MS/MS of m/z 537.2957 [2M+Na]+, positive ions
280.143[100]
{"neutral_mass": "257.1528", "formula": "C15H19N3O", "fragments": "280.143 C15H19N3NaO+", "instrument": "Bruker timsTOF Pro 2", "collision_energy": "20/40/60 eV combined", "ccs": "233.7"}
